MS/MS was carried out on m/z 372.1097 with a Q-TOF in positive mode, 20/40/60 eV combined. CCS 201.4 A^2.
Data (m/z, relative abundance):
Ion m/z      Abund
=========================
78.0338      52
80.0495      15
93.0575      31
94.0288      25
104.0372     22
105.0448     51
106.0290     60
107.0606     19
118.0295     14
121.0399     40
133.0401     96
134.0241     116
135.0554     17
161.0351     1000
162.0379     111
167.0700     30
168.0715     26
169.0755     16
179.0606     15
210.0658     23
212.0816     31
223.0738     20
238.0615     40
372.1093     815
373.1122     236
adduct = [M+H]+
formula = C20H13N5O3
smiles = N#Cc1cc(Oc2ccc(NC(=O)c3cn[nH]c3-c3ccco3)cc2)ccn1
